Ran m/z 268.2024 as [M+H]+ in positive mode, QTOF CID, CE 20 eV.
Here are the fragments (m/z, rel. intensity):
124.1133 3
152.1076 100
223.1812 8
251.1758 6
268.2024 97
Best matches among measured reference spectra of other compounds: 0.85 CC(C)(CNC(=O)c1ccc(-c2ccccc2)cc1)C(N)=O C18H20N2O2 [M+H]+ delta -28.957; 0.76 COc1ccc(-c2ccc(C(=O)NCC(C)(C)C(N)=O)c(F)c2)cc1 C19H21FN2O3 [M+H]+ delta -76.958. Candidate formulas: C7H25N9S (-0.9 ppm), C14H25N3O2 (+1.7 ppm), C11H26FN3O3 (-2.6 ppm), C9H26ClN7 (+4.9 ppm), C7H22FN9O (+7.4 ppm). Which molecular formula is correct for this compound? C14H25N3O2. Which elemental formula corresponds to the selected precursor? C14H26N3O2+. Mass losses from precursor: H3N (ammonia) to 251.1758, CH3NO (formamide (or NH3 + CO)) to 223.1812. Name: 2-[(1-cyclopropylpiperidin-4-yl)formamido]-3-methylbutanamide. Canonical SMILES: CC(C)C(NC(=O)C1CCN(C2CC2)CC1)C(N)=O.
